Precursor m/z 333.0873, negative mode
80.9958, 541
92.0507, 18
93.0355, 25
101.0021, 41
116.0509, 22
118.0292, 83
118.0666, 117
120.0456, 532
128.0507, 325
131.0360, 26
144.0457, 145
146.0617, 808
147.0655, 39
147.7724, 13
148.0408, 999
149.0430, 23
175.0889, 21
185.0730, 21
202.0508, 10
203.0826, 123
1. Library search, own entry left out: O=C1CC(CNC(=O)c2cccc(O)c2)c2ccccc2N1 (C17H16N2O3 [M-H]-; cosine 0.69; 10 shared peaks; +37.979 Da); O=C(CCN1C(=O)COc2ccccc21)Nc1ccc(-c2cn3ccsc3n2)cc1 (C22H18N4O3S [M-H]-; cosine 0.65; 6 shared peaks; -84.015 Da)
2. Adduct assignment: [M-H]-
3. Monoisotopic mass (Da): 334.0941
4. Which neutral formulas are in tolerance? C7H14F4N8OS (-0.5 ppm), C14H14F4N2O3 (+1.6 ppm), C12H14ClF3N6 (+7.5 ppm); 90 CHNOPSFCl formulas within 10 ppm
5. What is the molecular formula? C14H14F4N2O3
6. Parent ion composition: C14H13F4N2O3-
7. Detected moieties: amide, lactam, benzene ring
8. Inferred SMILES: O=C1COc2ccccc2N1CCCNC(=O)C(F)(F)C(F)F
9. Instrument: Bruker timsTOF Pro 2
10. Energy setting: 40 eV
11. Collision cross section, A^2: 167.8
